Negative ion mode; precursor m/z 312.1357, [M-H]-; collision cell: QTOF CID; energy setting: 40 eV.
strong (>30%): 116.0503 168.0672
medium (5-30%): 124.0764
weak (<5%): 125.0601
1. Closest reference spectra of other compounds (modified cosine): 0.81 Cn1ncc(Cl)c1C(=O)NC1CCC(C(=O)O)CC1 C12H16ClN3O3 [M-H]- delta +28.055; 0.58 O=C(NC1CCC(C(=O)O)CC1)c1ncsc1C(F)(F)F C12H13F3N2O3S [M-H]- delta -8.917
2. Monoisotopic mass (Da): 313.1426
3. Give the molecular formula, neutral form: C17H19N3O3
4. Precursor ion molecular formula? C17H18N3O3-
5. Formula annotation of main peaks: 168.0672 C8H10NO3-, 124.0764 C7H10NO-
6. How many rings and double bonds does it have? 10
7. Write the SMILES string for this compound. O=C(NC1CCC(C(=O)O)CC1)c1ccnn1-c1ccccc1
